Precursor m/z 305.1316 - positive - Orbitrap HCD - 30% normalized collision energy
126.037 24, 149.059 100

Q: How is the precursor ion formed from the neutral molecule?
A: [M+H]+
Q: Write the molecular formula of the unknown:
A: C16H20N2O2S
Q: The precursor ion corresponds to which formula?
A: C16H21N2O2S+
Q: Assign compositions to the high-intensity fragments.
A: 149.059 C9H9O2+; 126.037 C6H8NS+
Q: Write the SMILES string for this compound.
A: Cc1nc(C)c(CN(C)Cc2ccc3c(c2)OCCO3)s1
